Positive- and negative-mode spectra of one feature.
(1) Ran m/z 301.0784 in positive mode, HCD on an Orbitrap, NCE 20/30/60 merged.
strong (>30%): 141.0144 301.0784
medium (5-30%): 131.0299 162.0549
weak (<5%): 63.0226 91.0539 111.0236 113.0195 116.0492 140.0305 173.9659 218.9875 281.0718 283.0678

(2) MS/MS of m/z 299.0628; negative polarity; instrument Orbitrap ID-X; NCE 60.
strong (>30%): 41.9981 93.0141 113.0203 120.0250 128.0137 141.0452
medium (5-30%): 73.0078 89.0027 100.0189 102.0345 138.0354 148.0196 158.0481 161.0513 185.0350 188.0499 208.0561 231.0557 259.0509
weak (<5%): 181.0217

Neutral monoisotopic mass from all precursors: 300.0711 from 301.0784 as [M+H]+; 300.0701 from 299.0628 as [M-H]-.
{"formula": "C16H10F2N2O2", "fragments": "from the [M-H]- precursor, 141.0452 C9H5N2-, 120.0250 C7H3FN-, 113.0203 C6H3F2-, 93.0141 C6H2F-, 41.9981 CNO-", "smiles": "c1cc(C(=O)Nc2nc(-c3ccccc3)co2)c(F)cc1F"}
